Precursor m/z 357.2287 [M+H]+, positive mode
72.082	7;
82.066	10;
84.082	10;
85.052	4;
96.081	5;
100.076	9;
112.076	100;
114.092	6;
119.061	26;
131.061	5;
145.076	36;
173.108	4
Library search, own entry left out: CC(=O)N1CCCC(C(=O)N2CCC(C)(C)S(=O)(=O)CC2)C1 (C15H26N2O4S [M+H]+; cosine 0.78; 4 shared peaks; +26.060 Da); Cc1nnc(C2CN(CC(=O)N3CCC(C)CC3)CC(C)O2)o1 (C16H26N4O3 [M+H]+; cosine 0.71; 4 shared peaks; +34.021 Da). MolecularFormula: C20H28N4O2. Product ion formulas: 145.076 C9H9N2+; 119.061 C7H7N2+; 112.076 C6H10NO+; 84.082 C5H10N+; 82.066 C5H8N+. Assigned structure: CC(C(=O)N(CC1CC1)CC1CN(C)CCO1)n1cnc2ccccc21. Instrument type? Bruker timsTOF Pro 2. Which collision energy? 60 eV. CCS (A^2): 187.9.
